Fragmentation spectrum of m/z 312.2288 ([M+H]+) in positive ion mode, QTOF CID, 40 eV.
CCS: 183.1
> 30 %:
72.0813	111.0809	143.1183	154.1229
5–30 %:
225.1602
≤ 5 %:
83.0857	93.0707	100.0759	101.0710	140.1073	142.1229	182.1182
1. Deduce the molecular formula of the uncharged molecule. C16H29N3O3
2. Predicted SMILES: CC(C)NC(=O)CN(C)CC(=O)N1CCC2(CCCOC2)C1
